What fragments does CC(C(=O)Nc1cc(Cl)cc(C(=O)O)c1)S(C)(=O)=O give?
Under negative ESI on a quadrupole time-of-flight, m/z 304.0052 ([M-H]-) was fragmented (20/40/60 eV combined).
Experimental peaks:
- DOMINANT, above 30% of base peak: 151.9908 195.9808
- INTERMEDIATE, 5-30%: 78.9867 91.9942 107.0176 304.0061
- MINOR, below 5%: 170.0014 224.0391
Ion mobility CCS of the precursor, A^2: 165.9
